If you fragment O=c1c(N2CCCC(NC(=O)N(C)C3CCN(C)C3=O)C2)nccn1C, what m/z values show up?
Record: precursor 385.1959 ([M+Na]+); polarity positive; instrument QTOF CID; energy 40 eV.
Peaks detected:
mzs = [385.1958,302.1975,271.0702,257.1015,192.1105,191.0710,151.0851,98.0500];
intensities = [0.497,0.032,0.038,0.260,0.051,0.042,1.000,0.029];
ion = ["C17H26N6NaO3+","","","C11H14N4NaO2+","C8H15N3NaO+","","C6H12N2NaO+",""]
Ion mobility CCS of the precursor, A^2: 187.6
